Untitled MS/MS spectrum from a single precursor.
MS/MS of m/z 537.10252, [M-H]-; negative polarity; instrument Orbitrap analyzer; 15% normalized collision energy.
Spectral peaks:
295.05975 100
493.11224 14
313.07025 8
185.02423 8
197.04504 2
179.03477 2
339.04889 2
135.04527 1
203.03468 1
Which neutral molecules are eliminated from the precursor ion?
CO2 (carbon dioxide) to 493.11224
Determine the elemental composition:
C27H22O12
Identify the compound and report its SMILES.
O=C(C=Cc1ccc(O)c2c1C(C(=O)O)C(c1ccc(O)c(O)c1)O2)OC(Cc1ccc(O)c(O)c1)C(=O)O
Known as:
Lithospermic acid
What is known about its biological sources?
Salvia miltiorrhiza, Lithospermum erythrorhizon, Salvia chinensis, Salvia cavaleriei and 4 more
